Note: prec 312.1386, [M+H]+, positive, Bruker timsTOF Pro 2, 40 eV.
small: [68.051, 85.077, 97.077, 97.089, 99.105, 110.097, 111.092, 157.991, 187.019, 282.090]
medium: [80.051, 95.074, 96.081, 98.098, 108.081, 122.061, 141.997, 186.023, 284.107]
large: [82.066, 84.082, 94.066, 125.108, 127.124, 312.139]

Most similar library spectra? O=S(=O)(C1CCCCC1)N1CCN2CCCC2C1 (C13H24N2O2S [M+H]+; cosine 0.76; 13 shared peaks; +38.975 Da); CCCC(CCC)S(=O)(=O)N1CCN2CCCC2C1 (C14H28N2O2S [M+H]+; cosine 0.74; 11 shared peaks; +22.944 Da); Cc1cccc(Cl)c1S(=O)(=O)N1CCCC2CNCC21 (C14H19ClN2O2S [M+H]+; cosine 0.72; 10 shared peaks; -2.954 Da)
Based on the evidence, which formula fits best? C14H21N3O3S
Identify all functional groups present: tertiary amine; sulfonamide; pyridine; pyrrolidine
Best-matching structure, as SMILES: CCOc1ccncc1S(=O)(=O)N1CC2CN(C)CC2C1
